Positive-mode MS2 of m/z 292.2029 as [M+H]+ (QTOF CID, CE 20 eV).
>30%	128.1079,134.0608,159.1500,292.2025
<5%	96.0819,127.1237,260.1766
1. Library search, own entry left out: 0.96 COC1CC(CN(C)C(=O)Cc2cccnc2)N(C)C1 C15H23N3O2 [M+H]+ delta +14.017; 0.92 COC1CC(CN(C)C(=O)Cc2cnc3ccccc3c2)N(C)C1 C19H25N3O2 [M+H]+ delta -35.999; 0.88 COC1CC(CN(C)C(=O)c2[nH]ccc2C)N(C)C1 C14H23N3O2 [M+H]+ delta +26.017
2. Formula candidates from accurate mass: C13H26FN3O3 (-0.7 ppm), C14H30NO3P (-2.4 ppm), C16H25N3O2 (+3.3 ppm); 9 CHNOPSFCl formulas within 10 ppm
3. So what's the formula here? C16H25N3O2
4. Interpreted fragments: 159.1500 C8H19N2O+, 134.0608 C8H8NO+, 128.1079 C7H14NO+, 96.0819 C6H10N+
5. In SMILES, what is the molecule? COC1CC(CN(C)C(=O)Cc2ccc(C)nc2)N(C)C1
